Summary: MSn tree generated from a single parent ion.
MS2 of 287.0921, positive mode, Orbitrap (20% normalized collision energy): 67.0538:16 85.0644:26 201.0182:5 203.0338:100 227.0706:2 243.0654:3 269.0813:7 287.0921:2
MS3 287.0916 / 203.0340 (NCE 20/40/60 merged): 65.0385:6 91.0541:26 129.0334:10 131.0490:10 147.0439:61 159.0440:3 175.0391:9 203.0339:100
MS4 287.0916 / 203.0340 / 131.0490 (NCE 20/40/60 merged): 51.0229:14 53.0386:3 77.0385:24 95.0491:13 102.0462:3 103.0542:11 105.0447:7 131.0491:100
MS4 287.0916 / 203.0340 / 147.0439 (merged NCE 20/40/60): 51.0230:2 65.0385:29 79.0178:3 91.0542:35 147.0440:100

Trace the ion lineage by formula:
C16H15O5+, minus C5H8O gives C11H7O4+, minus C2O2 gives C9H7O2+
Q: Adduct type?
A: [M+H-H2O]+
Q: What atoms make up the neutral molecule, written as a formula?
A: C16H16O6
Q: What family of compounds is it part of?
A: Phenylpropanoids and polyketides > Coumarins and derivatives > Furanocoumarins
Q: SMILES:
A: CC(C)(O)C(O)COc1c2occc2cc2ccc(=O)oc12
Q: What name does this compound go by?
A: Heraclenol
Q: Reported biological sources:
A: Skimmia laureola, Rhadinothamnus rudis, Metrodorea flavida, Decatropis bicolor, among others
